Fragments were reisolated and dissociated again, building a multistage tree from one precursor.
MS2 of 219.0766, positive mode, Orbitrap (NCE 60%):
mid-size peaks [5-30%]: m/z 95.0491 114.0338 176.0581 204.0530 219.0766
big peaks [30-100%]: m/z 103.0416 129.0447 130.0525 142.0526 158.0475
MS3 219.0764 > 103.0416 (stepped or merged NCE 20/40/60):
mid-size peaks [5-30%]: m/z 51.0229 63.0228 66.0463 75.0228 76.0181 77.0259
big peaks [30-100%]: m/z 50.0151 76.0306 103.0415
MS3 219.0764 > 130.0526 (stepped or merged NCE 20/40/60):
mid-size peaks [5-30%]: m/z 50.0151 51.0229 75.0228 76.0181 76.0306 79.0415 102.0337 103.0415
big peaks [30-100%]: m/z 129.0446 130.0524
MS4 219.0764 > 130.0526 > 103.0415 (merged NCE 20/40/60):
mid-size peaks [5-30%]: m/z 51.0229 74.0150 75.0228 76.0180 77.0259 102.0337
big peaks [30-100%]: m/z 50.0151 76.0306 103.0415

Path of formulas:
C11H11N2O3+ -(C3H5O3)-> C8H6N2+ -(CHN)-> C7H5N+
Which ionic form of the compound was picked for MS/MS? [M+H]+
What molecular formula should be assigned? C11H10N2O3
Tentative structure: COc1cccc(-n2ccc(C(=O)O)n2)c1
